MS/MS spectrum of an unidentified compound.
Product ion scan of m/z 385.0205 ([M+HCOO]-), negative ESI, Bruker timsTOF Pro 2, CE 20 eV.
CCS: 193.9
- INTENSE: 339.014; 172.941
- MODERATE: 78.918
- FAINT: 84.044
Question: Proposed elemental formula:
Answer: C14H14BrFN2O2
Question: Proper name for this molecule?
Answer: N-[1-(3-bromo-2-fluorobenzoyl)azetidin-3-yl]cyclopropanecarboxamide
Question: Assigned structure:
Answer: O=C(NC1CN(C(=O)c2cccc(Br)c2F)C1)C1CC1
